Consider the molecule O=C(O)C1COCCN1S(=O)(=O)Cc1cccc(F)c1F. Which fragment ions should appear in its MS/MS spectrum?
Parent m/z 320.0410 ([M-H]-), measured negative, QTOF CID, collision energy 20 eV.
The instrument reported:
127.036:365[C7H5F2-] 130.051:581[C5H8NO3-] 169.984:51[C7H3FO2S-] 189.990:179[C7H4F2O2S-] 190.998:362[C7H5F2O2S-] 232.025:108[C9H8F2NO2S-] 240.085:90 256.043:31 256.049:20 276.051:999[C11H12F2NO3S-] 320.042:650[C12H12F2NO5S-]
Collision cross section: 163.2
